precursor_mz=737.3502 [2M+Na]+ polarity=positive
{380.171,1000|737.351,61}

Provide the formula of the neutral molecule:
C18H23N5O3
Instrument:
Bruker timsTOF Pro 2
Collision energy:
20/40/60 eV combined
CCS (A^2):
273.1
